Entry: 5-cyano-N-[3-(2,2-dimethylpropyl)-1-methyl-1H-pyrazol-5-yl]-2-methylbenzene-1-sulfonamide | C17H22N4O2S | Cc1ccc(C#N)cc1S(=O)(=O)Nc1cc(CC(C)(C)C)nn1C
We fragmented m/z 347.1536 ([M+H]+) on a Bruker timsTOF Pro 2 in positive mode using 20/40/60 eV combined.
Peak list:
- dominant (over 30%): 110.072 166.134 347.155
- intermediate (5 to 30%): 109.064
- minor (up to 5%): 83.061
